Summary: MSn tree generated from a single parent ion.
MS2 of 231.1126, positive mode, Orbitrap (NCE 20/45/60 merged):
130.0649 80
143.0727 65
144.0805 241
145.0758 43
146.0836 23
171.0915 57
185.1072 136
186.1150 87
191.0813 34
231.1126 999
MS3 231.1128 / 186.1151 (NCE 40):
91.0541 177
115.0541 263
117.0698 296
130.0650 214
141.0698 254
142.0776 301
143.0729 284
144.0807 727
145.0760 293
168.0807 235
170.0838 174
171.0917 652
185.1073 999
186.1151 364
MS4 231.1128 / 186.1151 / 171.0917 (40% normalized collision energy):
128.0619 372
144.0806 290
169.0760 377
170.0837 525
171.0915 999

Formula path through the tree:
C13H15N2O2+, minus CHO2 gives C12H14N2+, minus CH3 gives C11H11N2+
1. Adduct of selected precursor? [M+H]+
2. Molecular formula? C13H14N2O2
3. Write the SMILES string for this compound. Cc1cc(C)n(-c2ccc(CC(=O)O)cc2)n1
